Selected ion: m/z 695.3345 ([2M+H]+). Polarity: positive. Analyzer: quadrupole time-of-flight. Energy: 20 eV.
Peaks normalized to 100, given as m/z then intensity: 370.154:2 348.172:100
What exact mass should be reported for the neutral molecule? 347.1634
Anyone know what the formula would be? C21H21N3O2
Give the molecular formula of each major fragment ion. 348.172 C21H22N3O2+
Rings/DBs: 13
